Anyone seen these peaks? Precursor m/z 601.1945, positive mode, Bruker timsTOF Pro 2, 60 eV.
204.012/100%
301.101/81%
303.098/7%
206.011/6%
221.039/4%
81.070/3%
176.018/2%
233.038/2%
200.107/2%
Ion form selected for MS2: [2M+H]+
Molecular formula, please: C16H16N2O2S
Key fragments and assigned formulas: 204.012 C10H6NO2S+; 81.070 C6H9+
Inferred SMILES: O=C(c1cccc(Oc2nccs2)c1)N1CC2CCC1C2
